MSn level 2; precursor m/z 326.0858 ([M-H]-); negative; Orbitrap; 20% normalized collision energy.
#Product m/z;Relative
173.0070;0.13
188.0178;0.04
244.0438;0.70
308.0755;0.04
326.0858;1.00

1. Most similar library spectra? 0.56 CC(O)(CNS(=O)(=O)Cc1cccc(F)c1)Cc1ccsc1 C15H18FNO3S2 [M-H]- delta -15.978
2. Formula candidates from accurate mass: C16H19F2NS2 (+1.2 ppm), C15H18FNO4S (-3.0 ppm), C9H17F4NO7 (-3.2 ppm), C13H17F4NO2S (+4.5 ppm); 32 CHNOPSFCl formulas within 5 ppm
3. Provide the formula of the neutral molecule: C15H18FNO4S
4. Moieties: alcohol, sulfonamide, benzene ring, furan, aryl fluoride
5. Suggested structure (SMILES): Cc1cc(F)ccc1S(=O)(=O)NCC(C)(O)Cc1ccco1
